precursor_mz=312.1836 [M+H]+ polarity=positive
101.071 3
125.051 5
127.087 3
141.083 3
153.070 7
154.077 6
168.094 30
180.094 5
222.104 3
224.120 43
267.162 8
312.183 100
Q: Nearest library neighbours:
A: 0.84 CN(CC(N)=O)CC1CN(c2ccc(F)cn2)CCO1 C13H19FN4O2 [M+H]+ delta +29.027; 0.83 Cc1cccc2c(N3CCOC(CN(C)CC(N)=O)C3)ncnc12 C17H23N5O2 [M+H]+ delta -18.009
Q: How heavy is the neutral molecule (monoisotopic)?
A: 311.1758
Q: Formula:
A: C14H22FN5O2
Q: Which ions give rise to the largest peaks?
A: 267.162 C13H20FN4O+; 224.120 C11H15FN3O+; 168.094 C8H11FN3+; 154.077 C7H9FN3+; 125.051 C6H6FN2+
Q: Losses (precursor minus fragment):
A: CH3NO (formamide (or NH3 + CO)) to 267.162
Q: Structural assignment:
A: CCc1ncnc(N2CCOC(CN(C)CC(N)=O)C2)c1F
Q: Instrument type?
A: Bruker timsTOF Pro 2
Q: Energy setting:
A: stepped 20/40/60 eV
Q: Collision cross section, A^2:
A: 166.7
